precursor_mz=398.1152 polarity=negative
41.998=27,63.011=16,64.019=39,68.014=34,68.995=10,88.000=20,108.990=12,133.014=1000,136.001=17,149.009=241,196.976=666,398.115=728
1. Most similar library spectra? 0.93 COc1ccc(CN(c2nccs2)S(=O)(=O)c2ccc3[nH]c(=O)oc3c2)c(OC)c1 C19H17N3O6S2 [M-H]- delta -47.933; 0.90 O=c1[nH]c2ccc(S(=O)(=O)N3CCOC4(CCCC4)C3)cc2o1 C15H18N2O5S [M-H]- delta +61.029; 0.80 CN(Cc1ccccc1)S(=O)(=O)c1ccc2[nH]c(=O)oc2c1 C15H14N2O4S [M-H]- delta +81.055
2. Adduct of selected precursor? [M-H]-
3. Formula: C18H20F3N3O2S
4. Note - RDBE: 9
5. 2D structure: Cc1ccc2c(c1)C1CN(C)CCC1N2S(=O)(=O)c1c[nH]c(C(F)(F)F)c1
6. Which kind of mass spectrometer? Orbitrap ID-X
7. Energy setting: NCE 20/45/60 merged
